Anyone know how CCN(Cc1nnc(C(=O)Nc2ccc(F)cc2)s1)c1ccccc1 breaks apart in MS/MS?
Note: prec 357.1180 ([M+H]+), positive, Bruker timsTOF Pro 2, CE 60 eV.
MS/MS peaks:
mz,intensity
77.039,14
79.055,11
104.050,3
106.066,100
134.097,54
Collision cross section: 190.6
